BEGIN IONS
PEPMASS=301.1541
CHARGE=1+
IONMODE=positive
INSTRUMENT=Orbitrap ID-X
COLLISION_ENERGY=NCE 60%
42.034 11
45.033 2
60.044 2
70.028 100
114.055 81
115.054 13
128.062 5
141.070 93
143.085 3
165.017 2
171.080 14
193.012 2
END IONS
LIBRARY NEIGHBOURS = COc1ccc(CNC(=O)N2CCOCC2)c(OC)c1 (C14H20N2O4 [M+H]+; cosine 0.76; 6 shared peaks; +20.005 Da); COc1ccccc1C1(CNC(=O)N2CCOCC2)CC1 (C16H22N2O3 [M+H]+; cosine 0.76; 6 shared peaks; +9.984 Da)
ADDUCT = [M+H]+
NEUTRAL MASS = 300.1474
FORMULA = C17H20N2O3
SMILES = COc1ccc2ccccc2c1CNC(=O)N1CCOCC1
